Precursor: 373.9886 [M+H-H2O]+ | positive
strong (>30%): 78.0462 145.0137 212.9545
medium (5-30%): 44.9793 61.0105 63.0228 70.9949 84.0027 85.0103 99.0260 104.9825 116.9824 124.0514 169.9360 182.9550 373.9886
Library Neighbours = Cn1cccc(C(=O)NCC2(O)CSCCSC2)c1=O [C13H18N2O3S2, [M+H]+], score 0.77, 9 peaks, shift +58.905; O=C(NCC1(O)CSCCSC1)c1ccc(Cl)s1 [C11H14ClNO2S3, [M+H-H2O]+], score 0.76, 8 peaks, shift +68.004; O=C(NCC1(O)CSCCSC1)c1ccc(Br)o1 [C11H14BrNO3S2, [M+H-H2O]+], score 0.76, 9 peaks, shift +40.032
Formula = C14H18BrNO3S2
Fragments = 212.9545 C8H6BrO2+; 145.0137 C6H9S2+; 78.0462 C6H6+
Smiles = COc1ccc(Br)c(C(=O)NCC2(O)CSCCSC2)c1
Instrument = Orbitrap ID-X, MSn scans merged into one pseudo-MS2
Collision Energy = NCE 20/30/40/60 merged
